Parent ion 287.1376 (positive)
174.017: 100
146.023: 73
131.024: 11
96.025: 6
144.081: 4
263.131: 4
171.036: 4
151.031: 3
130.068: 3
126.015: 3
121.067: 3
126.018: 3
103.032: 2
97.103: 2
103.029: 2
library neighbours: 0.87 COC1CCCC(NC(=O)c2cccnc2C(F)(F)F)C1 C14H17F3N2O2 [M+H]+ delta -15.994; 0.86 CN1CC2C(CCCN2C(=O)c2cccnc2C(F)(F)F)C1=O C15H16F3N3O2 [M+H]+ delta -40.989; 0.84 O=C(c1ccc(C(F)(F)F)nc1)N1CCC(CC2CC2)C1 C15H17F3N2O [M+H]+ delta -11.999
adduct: [M+H-H2O]+
neutral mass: 304.1399
formula: C14H19F3N2O2
fragments: 174.017 C7H3F3NO+, 151.031 C7H4FN2O+, 146.023 C6H3F3N+, 131.024 C7H3N2O+, 126.015 C6H2F2N+
groups: amide, alcohol, pyridine, trifluoromethyl
smiles: CCC(C)(CNC(=O)c1cccnc1C(F)(F)F)C(C)O
name: N-(2-ethyl-3-hydroxy-2-methylbutyl)-2-(trifluoromethyl)pyridine-3-carboxamide
instrument: Bruker timsTOF Pro 2
collision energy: 40 eV
ccs: 163.8
